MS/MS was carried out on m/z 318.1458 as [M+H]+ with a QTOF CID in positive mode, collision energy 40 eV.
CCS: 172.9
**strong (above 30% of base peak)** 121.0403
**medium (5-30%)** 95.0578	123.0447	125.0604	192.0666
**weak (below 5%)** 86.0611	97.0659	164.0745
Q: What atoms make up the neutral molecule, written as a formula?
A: C16H19N3O4
Q: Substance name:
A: 3-[5-(methoxymethyl)furan-2-yl]-N-(pyridin-4-yl)morpholine-4-carboxamide
Q: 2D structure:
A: COCc1ccc(C2COCCN2C(=O)Nc2ccncc2)o1
